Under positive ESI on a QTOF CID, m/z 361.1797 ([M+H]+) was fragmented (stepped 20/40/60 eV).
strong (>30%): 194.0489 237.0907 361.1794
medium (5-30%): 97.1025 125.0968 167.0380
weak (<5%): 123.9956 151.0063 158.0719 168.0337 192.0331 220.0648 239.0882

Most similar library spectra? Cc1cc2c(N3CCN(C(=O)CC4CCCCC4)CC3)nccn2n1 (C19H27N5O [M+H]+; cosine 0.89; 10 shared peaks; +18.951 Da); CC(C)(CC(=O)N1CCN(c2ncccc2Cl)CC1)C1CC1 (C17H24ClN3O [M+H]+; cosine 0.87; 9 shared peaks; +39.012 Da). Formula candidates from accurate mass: C19H25ClN4O (+2.0 ppm), C19H24F4O2 (+3.3 ppm), C12H27F2N4O4P (-3.8 ppm); 67 CHNOPSFCl formulas within 10 ppm. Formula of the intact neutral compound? C19H25ClN4O. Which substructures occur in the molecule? amide; nitrile; pyridine; piperazine; aryl chloride. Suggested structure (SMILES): Cc1nc(N2CCN(C(=O)CC3CCCCC3)CC2)c(Cl)cc1C#N.
